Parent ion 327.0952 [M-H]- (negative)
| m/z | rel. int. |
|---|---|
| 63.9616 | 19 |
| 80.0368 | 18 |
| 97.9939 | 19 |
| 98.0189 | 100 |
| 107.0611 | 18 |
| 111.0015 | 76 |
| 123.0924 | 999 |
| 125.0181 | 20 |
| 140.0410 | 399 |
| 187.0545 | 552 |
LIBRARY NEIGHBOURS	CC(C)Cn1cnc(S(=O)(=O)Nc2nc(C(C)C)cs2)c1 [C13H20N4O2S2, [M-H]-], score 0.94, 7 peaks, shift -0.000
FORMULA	C13H20N4O2S2
FRAGMENTS	187.0545 C7H11N2O2S-, 140.0410 C6H8N2S-, 123.0924 C7H11N2-
GROUPS	sulfonamide; imidazole; thiazole
SMILES	CCCc1csc(NS(=O)(=O)c2cn(CC(C)C)cn2)n1
INSTRUMENT	Bruker timsTOF Pro 2
COLLISION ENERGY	40 eV
CCS	189.7
